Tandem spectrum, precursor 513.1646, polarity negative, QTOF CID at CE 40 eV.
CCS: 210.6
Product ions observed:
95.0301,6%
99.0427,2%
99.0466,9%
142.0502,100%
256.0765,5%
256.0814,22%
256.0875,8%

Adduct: [2M-H]-
What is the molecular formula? C12H13F2NO3
Proposed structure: CC(C)C(NC(=O)c1c(F)cccc1F)C(=O)O
Name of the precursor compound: (2S)-2-[(2,6-difluorophenyl)formamido]-3-methylbutanoic acid
